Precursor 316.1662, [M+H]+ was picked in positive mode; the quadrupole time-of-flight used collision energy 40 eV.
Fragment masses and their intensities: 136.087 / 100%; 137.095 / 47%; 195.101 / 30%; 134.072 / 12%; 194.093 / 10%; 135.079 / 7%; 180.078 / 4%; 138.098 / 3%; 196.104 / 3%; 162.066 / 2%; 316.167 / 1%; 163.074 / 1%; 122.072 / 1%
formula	C17H21N3O3
smiles	COC(=O)C1CCc2nnc(COc3cc(C)cc(C)c3)n2C1
